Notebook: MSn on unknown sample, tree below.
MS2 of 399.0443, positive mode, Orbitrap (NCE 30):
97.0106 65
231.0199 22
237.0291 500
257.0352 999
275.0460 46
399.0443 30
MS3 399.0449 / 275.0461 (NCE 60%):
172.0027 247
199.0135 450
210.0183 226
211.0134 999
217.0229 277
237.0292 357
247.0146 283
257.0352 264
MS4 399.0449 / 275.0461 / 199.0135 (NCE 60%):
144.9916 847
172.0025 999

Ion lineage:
C17H14F3N2O2S2+, minus C6H4OS gives C11H10F3N2OS+, minus C3H5FO gives C8H5F2N2S+
Adduct	[M+H]+
Formula	C17H13F3N2O2S2
Smiles	c1(CC(=O)OC2CN(c3nc4c(C(F)(F)F)cccc4s3)C2)cccs1
